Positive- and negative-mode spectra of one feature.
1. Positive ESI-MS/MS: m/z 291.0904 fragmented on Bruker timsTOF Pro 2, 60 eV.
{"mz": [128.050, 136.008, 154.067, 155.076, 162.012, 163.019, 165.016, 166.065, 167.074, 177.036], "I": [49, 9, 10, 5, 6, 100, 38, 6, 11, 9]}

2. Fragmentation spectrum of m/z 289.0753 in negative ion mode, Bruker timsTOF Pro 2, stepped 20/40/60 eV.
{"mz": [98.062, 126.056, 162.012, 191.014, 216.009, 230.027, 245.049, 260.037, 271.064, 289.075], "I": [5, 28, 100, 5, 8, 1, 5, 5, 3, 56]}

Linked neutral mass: 290.0831 from 291.0904 as [M+H]+, 290.0826 from 289.0753 as [M-H]-
1. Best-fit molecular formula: C15H15ClN2O2
2. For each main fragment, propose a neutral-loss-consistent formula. from the [M-H]- precursor, 260.037 C13H9ClN2O2-; 245.049 C13H10ClN2O-; 162.012 C9H5ClN-; 126.056 C6H8NO2-; 98.062 C5H8NO-
3. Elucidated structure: CC(O)C1(NC(=O)c2ccnc3cc(Cl)ccc23)CC1
